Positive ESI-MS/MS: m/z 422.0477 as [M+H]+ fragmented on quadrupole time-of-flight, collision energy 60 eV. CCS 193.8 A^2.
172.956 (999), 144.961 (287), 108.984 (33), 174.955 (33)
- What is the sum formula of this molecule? C19H14Cl2FN3O3
- Major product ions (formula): 172.956 C7H3Cl2O+; 144.961 C6H3Cl2+; 108.984 C6H2Cl+
- What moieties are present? amide; phenol; benzene ring; pyrrolidine; aryl fluoride; aryl chloride
- SMILES: O=C(c1cc(Cl)ccc1Cl)N1CCCC1c1nc(-c2ccc(O)cc2F)no1
